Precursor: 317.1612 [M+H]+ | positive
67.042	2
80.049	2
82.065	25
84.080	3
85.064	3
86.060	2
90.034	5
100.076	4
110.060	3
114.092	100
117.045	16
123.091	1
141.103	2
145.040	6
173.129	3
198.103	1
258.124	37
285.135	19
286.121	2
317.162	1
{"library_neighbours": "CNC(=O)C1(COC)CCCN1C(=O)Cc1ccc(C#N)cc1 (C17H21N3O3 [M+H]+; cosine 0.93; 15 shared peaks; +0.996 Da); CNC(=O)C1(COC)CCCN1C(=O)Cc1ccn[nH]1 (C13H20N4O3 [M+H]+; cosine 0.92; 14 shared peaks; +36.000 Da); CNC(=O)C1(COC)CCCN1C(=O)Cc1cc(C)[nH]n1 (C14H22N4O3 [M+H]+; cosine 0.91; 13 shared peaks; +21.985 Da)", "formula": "C16H20N4O3", "fragments": "285.135 C15H17N4O2+, 258.124 C14H16N3O2+, 145.040 C8H5N2O+, 117.045 C7H5N2+, 114.092 C6H12NO+, 100.076 C5H10NO+, 90.034 C6H4N+, 82.065 C5H8N+", "smiles": "CNC(=O)C1(COC)CCCN1C(=O)Cc1ccc(C#N)nc1", "instrument": "Bruker timsTOF Pro 2", "collision_energy": "stepped 20/40/60 eV", "ccs": "176.6"}
